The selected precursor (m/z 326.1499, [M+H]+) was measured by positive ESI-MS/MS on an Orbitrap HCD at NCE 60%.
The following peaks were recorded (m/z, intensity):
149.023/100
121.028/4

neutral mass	325.1426
formula	C18H19N3O3
smiles	O=C(c1ccc2c(c1)OCO2)N1C2CCC1CC(n1ccnc1)C2
